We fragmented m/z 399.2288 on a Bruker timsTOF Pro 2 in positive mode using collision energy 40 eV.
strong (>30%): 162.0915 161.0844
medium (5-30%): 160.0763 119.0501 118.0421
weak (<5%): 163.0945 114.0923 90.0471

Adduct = [M+H]+
Neutral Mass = 398.2206
Precursor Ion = C23H31N2O4+
Fragments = 161.0844 C10H11NO+; 160.0763 C10H10NO+; 119.0501 C8H7O+; 118.0421 C8H6O+; 114.0923 C6H12NO+
Formula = C23H30N2O4
Groups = amide; methoxy; tertiary amine; benzene ring; morpholine
Smiles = COc1ccc(OCCNC(=O)c2ccc(CN3CC(C)OC(C)C3)cc2)cc1
